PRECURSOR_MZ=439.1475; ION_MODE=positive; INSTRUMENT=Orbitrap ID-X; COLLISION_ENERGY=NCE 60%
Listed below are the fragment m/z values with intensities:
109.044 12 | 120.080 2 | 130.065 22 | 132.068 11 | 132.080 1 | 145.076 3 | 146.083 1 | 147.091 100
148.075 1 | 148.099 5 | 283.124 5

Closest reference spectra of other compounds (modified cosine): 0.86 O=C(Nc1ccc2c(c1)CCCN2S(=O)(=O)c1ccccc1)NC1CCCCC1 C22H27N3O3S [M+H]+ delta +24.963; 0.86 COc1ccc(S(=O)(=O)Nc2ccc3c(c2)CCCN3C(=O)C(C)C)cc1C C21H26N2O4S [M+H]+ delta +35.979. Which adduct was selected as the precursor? [M+H]+. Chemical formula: C24H23FN2O3S. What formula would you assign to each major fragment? 283.124 C17H16FN2O+, 148.099 C9H12N2+, 147.091 C9H11N2+, 145.076 C9H9N2+, 130.065 C9H8N+, 109.044 C7H6F+. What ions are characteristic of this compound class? 109.044 = fluorobenzyl. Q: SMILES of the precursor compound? C1CCc2cc(NC(=O)Cc3ccc(F)cc3)ccc2N1S(=O)(=O)c1ccc(C)cc1.
